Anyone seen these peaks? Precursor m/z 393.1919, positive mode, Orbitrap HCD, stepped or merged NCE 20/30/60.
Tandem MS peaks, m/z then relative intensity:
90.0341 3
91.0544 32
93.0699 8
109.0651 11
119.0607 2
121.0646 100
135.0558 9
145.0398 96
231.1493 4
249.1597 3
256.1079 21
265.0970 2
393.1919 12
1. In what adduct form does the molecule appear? [M+H]+
2. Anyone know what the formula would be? C22H24N4O3
3. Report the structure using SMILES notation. COc1ccccc1CNC(=O)C1CCCN(C(=O)c2ccc3[nH]ncc3c2)C1
